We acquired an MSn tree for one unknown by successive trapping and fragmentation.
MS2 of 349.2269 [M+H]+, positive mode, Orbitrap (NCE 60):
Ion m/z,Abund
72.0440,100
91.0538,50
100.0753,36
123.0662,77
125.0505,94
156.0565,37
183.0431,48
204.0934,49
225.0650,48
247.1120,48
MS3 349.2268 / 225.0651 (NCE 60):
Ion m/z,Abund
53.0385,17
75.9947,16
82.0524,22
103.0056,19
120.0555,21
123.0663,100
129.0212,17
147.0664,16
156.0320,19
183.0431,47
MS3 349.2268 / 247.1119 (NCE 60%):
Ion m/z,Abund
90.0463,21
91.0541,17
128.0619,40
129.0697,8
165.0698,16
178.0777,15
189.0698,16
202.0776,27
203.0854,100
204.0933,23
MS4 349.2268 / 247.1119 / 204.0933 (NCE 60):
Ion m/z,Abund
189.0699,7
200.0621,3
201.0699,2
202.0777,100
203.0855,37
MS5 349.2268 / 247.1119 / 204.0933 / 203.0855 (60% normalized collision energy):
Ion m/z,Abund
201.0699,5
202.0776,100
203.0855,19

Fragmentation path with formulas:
C23H29N2O+, minus C5H14N2 gives C18H15O+, minus C2H3O gives C16H12+, minus H gives C16H11+
Q: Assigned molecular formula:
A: C23H28N2O
Q: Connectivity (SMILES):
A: CCN(CC)C(=O)c1ccc(C(=C2CCNCC2)c2ccccc2)cc1
